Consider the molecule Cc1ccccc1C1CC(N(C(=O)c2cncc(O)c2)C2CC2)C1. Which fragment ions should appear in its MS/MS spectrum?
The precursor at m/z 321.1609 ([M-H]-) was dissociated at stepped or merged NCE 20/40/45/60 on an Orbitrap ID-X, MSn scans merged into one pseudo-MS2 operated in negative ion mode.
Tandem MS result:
TALL (30-100%): 321.161 [C20H21N2O2-],203.082 [C11H11N2O2-],175.051 [C9H7N2O2-],134.061 [C8H8NO-]
MEDIUM (5-30%): 174.043 [C9H6N2O2-],161.036 [C8H5N2O2-],160.028 [C8H4N2O2-],93.022 [C5H3NO-]
